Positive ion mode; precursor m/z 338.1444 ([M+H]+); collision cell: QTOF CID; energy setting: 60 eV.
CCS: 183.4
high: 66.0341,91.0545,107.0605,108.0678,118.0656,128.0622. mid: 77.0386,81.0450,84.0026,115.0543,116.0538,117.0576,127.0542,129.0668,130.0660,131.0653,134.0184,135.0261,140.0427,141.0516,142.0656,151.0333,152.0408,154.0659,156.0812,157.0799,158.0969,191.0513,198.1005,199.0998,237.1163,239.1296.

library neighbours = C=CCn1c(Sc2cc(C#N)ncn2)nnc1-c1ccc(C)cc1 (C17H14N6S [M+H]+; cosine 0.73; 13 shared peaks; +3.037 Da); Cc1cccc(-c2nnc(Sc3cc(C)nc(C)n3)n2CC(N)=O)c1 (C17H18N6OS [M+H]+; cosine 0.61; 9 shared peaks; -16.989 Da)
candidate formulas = C19H25Cl2N (+2.1 ppm), C18H19N5S (+3.0 ppm), C17H21ClFN3O (+4.2 ppm), C10H15F4N9 (-4.5 ppm), C12H24ClN5O2S (+9.5 ppm); 48 CHNOPSFCl formulas within 10 ppm
formula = C18H19N5S
fragments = 191.0513 C9H9N3S+, 108.0678 C6H8N2+, 107.0605 C6H7N2+, 91.0545 C7H7+, 77.0386 C6H5+
diagnostic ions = 77.0386 = phenyl
smiles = C=CCn1c(Sc2cc(C)nc(C)n2)nnc1-c1ccc(C)cc1
